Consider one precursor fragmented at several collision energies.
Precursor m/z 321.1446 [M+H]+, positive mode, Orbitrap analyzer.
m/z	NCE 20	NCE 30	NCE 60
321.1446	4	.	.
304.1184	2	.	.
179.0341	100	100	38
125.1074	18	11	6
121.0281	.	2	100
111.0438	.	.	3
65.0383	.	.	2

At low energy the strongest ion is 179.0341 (C9H7O4+), but at high energy 121.0281 (C7H5O2+) outgrows it.
Formula	C16H20N2O5
Smiles	NC(=O)C1CCCC(NC(=O)c2ccc(OCC(=O)O)cc2)C1
